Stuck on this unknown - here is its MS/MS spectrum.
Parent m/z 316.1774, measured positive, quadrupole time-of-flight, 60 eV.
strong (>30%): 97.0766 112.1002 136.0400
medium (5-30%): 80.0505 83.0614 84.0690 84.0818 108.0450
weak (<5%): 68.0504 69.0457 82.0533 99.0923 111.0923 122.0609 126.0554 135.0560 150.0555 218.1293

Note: [M+H]+ assumed; M = 316.1774 - 1.0073 = 315.1701 Da.
Of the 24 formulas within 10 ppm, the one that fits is C16H21N5O2 (+1.9 ppm, RDBE 9).
Fragment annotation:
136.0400 C7H6NO2+, loss of C9H16N4
112.1002 C6H12N2+, loss of C10H10N3O2
108.0450 C6H6NO+, loss of C10H16N4O
97.0766 C5H9N2+, loss of C11H13N3O2
80.0505 C5H6N+, loss of C11H16N4O2
Assign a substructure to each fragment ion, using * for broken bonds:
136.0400 *C(=O)c1ccc(C)[nH]c1=O
112.1002 *C1CN(*)CCN1CC
108.0450 *c1ccc(C)[nH]c1=O
97.0766 *CC(*)c1ncc[nH]1
Answer: C16H21N5O2, c1c[nH]c(C2CN(C(=O)c3ccc(C)[nH]c3=O)CCN2CC)n1
